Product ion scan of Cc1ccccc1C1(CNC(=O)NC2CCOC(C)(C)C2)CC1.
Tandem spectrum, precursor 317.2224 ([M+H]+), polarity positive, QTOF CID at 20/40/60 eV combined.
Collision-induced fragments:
ions = {205.1340: (100, "C12H17N2O+"), 162.1289: (81, "C11H16N+"), 74.0602: (40, "C3H8NO+"), 95.0859: (33, "C7H11+"), 130.1231: (29, "C7H16NO+"), 105.0709: (23, "C8H9+"), 317.2229: (21, "C19H29N2O2+"), 117.0704: (15, "C9H9+"), 145.1014: (14, "C11H13+"), 113.0967: (13, "C7H13O+"), 91.0547: (9, "C7H7+"), 69.0703: (9, "C5H9+"), 115.0543: (9, "C9H7+"), 130.0786: (8, "C10H10+"), 83.0857: (5, "C6H11+"), 116.0622: (5, "C9H8+"), 133.0901: (3, "C9H11N+"), 120.0816: (3, "C8H10N+"), 261.1606: (2, "C15H21N2O2+")}
CCS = 172.7
